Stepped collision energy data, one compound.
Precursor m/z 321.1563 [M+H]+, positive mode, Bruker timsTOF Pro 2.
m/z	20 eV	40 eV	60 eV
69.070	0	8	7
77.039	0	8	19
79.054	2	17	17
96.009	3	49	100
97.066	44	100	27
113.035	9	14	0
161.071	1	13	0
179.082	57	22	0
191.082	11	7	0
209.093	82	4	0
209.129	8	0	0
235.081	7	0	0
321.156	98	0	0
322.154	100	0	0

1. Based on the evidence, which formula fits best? C15H20N4O4
2. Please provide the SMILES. CC(C)c1noc(C(NC(=O)c2ccon2)C2CCOCC2)n1
